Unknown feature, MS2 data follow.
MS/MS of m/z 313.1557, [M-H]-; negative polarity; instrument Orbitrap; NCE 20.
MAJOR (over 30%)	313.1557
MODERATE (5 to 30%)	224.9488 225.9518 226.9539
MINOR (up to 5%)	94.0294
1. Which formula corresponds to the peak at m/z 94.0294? C5H4NO-
2. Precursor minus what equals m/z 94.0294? C13H17NO2
3. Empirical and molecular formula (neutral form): C18H22N2O3
4. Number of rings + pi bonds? 9
5. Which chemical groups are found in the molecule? amide; methoxy; benzene ring; pyridine
6. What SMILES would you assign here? COCCOc1cc(C(=O)Nc2ccccc2C(C)C)ccn1
7. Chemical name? N-(2-isopropylphenyl)-2-(2-methoxyethoxy)isonicotinamide
